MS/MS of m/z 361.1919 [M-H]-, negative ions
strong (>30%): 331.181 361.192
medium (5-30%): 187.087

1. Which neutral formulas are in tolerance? C23H26N2O2 (-0.7 ppm), C15H28ClFN6O (-1.5 ppm), C17H31ClF4O (-2.2 ppm), C12H28F2N4O6 (+4.1 ppm); 41 CHNOPSFCl formulas within 10 ppm
2. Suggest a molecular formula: C23H26N2O2
3. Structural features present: amide; alcohol; benzene ring; indole; piperidine
4. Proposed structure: Cc1cc(C)c2cc(C(=O)N3CCCC(CO)(c4ccccc4)C3)[nH]c2c1
5. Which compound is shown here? [1-(4,6-dimethyl-1H-indole-2-carbonyl)-3-phenylpiperidin-3-yl]methanol
6. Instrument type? Bruker timsTOF Pro 2
7. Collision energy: 20 eV
8. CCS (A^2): 193.4
